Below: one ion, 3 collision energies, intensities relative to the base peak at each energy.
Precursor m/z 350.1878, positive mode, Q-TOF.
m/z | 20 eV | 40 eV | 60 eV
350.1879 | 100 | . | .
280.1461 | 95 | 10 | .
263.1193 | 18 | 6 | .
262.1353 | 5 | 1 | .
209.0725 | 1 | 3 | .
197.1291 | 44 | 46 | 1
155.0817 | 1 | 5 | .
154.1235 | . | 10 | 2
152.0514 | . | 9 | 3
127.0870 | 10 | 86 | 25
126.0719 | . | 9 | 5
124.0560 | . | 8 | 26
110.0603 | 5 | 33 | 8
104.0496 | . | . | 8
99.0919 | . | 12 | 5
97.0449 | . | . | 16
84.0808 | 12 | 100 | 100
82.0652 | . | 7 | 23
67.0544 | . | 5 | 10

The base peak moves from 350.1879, C18H25FN3O3+, at the lowest energy to 84.0808, C5H10N+, at the highest.
1. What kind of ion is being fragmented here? [M+H]+
2. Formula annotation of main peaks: 280.1461 C14H19FN3O2+; 263.1193 C14H16FN2O2+; 127.0870 C6H11N2O+; 124.0560 C7H7FN+; 110.0603 C6H8NO+; 99.0919 C5H11N2+; 97.0449 C6H6F+; 84.0808 C5H10N+
3. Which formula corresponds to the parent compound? C18H24FN3O3
4. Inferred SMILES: C1CC(NC(=O)C(C)C)CN(C(=O)C(=O)Nc2cc(C)ccc2F)C1
